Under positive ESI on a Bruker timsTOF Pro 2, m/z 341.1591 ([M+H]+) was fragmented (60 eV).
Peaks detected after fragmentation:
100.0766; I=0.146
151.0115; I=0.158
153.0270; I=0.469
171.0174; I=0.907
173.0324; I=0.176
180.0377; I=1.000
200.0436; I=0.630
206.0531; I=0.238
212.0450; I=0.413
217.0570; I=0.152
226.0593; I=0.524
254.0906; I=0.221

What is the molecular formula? C16H19F3N4O. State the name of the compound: 2-{2-[(morpholin-4-yl)methyl]pyrrolidin-1-yl}-6-(trifluoromethyl)pyridine-3-carbonitrile. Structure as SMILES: C1CC(CN2CCOCC2)N(c2nc(C(F)(F)F)ccc2C#N)C1.
